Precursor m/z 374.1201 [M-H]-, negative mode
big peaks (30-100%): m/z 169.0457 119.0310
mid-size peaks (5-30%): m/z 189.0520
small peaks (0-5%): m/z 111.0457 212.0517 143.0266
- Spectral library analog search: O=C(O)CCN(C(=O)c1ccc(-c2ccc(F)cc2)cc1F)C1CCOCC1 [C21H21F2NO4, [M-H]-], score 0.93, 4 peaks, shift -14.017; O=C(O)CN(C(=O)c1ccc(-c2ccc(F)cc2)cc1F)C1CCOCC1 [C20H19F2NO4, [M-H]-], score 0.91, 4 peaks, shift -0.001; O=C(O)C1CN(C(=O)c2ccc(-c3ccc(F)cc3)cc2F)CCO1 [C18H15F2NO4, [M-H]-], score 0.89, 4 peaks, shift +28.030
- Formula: C20H19F2NO4
- Write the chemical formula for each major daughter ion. 189.0520 C12H7F2-; 169.0457 C12H6F-
- Structural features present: carboxylic acid, amide, benzene ring, aryl fluoride
- Compound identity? 2-(4-{3,4'-difluoro-[1,1'-biphenyl]-4-amido}oxan-4-yl)acetic acid
- Tentative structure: O=C(O)CC1(NC(=O)c2ccc(-c3ccc(F)cc3)cc2F)CCOCC1
- Instrument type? Bruker timsTOF Pro 2
- CE: 60 eV
- Collision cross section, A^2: 195.5
